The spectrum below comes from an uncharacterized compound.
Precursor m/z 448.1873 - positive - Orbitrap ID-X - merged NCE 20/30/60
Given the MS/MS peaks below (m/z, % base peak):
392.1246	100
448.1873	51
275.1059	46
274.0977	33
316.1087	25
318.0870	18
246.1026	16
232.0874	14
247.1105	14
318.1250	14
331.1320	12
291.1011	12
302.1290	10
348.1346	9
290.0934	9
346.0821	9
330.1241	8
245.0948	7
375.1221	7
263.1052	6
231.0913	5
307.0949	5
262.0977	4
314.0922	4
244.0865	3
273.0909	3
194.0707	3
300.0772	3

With [M+H]+ as the ion type, we get M = 448.1873 - 1.0073 = 447.1800.
Within 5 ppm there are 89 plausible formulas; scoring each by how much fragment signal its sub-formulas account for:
C18H25N9O3S -0.2 ppm, 82%
C18H39ClNO3PS2 +0.6 ppm, 93%
C15H34N3O8PS -0.9 ppm, 82%
C25H25N3O5 +1.3 ppm, 100%
C16H35FN3O4PS2 +2.1 ppm, 86%
In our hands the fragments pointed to C25H25N3O5: +1.3 ppm, RDBE 15.
Consistent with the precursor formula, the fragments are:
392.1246 C21H18N3O5+, loss of butene (C4H8)
318.0870 C18H12N3O3+, loss of C7H14O2
316.1087 C19H14N3O2+, loss of C6H12O3
274.0977 C17H12N3O+, loss of C8H14O4
246.1026 C16H12N3+, loss of C9H14O5
Fragment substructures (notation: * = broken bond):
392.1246 *ON=Cc1c2c(nc3ccccc13)-c1cc3c(c(=O)n1C2)COC(=O)C3(O)CC
On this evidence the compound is Gimatecan (C25H25N3O5), SMILES CCC1(O)C(=O)OCc2c1cc1n(c2=O)Cc2c-1nc1ccccc1c2C=NOC(C)(C)C.
